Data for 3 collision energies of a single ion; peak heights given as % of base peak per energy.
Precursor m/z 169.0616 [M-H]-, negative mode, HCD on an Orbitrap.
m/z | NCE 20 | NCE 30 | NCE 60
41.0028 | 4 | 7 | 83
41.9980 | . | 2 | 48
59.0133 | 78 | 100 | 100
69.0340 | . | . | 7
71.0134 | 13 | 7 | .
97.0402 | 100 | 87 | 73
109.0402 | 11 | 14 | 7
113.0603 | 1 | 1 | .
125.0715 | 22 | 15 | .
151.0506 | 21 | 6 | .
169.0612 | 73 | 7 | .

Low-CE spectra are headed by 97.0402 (C4H5N2O-); high-CE spectra are headed by 59.0133 (C2H3O2-).
Deduce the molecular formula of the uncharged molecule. C7H10N2O3. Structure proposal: CC1=NNC(=O)C1CCC(=O)O.
